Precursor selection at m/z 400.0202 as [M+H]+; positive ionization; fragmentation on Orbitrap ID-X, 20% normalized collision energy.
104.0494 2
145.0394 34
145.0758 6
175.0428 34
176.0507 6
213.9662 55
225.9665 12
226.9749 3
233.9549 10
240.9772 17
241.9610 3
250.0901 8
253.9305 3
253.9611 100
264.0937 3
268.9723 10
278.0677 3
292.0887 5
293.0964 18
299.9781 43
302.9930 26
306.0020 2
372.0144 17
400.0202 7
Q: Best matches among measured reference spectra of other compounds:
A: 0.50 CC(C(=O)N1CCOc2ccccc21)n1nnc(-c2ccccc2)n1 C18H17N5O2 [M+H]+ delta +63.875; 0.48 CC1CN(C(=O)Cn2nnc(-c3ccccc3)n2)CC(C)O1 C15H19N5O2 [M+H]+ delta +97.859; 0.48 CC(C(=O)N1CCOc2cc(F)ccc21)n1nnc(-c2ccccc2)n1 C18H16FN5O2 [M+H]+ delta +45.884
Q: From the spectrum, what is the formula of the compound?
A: C17H11BrFN5O
Q: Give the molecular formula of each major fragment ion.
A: 145.0394 C8H5N2O+
Q: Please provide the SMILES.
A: c1(C)c(-c2nc(-c3ccccc3)no2)nnn1-c1ccc(Br)cc1F
